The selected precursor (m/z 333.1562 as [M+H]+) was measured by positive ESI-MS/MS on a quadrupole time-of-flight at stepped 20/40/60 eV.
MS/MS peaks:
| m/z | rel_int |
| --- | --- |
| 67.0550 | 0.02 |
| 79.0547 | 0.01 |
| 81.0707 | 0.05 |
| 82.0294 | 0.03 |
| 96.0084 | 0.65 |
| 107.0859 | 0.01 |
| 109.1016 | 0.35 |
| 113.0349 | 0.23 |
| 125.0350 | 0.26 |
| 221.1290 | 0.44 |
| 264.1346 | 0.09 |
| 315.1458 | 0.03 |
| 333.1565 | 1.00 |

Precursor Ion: C16H21N4O4+
Fragments: 221.1290 C12H17N2O2+; 125.0350 C5H5N2O2+; 113.0349 C4H5N2O2+; 109.1016 C8H13+; 96.0084 C4H2NO2+
Formula: C16H20N4O4
Rdbe: 9
Smiles: O=C(NCC1CCC(CNC(=O)c2ccon2)CC1)c1ccon1
Name: N-[(4-{[(1,2-oxazol-3-yl)formamido]methyl}cyclohexyl)methyl]-1,2-oxazole-3-carboxamide
